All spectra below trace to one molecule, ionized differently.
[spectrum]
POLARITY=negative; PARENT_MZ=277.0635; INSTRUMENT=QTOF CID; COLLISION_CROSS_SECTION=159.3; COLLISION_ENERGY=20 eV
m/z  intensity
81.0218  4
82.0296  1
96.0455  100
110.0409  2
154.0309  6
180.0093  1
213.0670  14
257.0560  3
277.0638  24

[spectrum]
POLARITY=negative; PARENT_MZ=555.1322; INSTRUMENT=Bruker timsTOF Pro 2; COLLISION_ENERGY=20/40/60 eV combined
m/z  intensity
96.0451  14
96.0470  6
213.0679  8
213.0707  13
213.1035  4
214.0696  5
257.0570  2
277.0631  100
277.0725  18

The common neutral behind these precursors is 278.0708 from 277.0635 as [M-H]-, 278.0697 from 555.1322 as [2M-H]-.
{"formula": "C13H11FN2O4", "fragments": "from the [2M-H]- precursor, 277.0631 C13H10FN2O4-, 96.0451 C5H6NO-", "smiles": "Fc1ccc(C(=O)O)cc1NC(=O)Cc1cc(C)on1", "name": "4-fluoro-3-[2-(5-methyl-1,2-oxazol-3-yl)acetamido]benzoic acid"}
